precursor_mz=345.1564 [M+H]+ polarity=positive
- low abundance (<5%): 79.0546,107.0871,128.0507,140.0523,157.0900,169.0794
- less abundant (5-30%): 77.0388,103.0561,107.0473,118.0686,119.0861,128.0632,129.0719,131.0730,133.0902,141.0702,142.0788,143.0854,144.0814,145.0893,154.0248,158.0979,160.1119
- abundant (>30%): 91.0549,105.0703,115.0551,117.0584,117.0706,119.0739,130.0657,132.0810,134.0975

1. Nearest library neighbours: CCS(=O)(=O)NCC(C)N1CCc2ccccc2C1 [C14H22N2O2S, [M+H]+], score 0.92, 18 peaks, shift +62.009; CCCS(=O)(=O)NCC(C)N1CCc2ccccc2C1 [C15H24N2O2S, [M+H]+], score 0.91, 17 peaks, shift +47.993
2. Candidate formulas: C17H26ClFN2S (+0.6 ppm), C17H20N4O4 (+1.9 ppm), C17H23ClF2N2O (+7.0 ppm), C19H24ClF3 (-8.0 ppm); 61 CHNOPSFCl formulas within 10 ppm
3. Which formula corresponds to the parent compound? C17H20N4O4
4. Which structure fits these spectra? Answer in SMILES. Cc1ccccc1C1CN(C(=O)c2n[nH]c(C)c2[N+](=O)[O-])C(C)CO1
5. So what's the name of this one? 5-methyl-4-(5-methyl-4-nitro-1H-pyrazole-3-carbonyl)-2-(2-methylphenyl)morpholine
6. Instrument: Bruker timsTOF Pro 2
7. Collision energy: 60 eV
8. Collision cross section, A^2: 182.2
